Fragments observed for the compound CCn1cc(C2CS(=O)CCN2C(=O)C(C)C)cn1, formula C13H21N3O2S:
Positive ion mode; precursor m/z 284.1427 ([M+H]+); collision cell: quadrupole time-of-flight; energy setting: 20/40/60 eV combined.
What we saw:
72.081	8
93.045	10
94.053	14
95.060	14
100.076	12
109.076	5
110.071	5
114.091	10
118.032	6
121.076	21
122.084	5
123.092	32
136.087	7
138.103	20
162.059	36
171.059	6
196.090	17
214.101	13
266.132	8
284.143	100
Ion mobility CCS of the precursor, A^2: 168.0
